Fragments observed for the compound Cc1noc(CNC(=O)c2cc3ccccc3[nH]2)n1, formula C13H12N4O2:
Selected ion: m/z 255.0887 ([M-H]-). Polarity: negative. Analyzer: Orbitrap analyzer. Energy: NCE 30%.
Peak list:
  Ion m/z   rel_int
-------------------
  41.9983        65
  97.0044         2
 116.0508        19
 141.0460         9
 144.0457         5
 159.0566         9
 171.0567       100
